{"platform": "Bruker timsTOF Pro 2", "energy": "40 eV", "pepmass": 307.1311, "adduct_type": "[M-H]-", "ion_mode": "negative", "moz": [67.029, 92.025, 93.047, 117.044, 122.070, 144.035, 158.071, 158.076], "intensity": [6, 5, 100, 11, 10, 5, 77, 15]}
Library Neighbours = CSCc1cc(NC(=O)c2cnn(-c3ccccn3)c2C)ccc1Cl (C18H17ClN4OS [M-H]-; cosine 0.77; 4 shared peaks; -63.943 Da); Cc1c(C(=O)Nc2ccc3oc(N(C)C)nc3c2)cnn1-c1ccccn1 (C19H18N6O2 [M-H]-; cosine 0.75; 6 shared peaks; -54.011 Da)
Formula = C16H16N6O
Fragments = 144.035 C8H4N2O-; 93.047 C5H5N2-
Groups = amide, pyridine, imidazole, pyrazole
Smiles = c1(C)c(C(=O)NC2(c3ncc[nH]3)CC2)cnn1-c1ccccn1
Name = N-[1-(1H-imidazol-2-yl)cyclopropyl]-5-methyl-1-(pyridin-2-yl)-1H-pyrazole-4-carboxamide
